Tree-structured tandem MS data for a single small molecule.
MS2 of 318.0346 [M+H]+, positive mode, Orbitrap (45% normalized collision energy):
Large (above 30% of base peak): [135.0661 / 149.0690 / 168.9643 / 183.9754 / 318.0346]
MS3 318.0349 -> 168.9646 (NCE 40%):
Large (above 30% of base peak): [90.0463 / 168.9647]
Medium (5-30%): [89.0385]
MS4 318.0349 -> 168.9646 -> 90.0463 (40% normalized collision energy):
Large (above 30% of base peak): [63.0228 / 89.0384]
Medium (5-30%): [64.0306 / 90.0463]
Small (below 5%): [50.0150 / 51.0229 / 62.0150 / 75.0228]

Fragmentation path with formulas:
C13H13BrN5+ -(C6H7N5)-> C7H6Br+ -(Br)-> C7H6+
Question: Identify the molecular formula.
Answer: C13H12BrN5
Question: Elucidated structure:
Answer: Cc1nnc2ccc(NCc3ccc(Br)cc3)nn12
